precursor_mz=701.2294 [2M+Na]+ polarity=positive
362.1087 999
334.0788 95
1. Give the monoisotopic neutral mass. 339.1195
2. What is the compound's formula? C16H16F3N3O2
3. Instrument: Bruker timsTOF Pro 2
4. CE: 60 eV
5. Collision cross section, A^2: 262.4
